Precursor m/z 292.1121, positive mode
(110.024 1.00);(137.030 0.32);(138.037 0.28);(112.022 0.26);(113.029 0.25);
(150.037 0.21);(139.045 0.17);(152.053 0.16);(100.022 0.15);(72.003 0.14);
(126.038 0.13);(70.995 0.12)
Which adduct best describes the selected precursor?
[M+H]+
Which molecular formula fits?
C14H17N3O2S
Report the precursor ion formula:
C14H18N3O2S+
Assign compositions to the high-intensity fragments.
138.037 C7H8NS+, 137.030 C7H7NS+, 110.024 C5H4NO2+
Lost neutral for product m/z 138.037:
C7H10N2O2
Resolved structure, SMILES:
N1(C(=O)c2cc(C)on2)CCCCC1c1nc(C)cs1
Instrument:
Bruker timsTOF Pro 2
Collision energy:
60 eV
CCS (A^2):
164.4
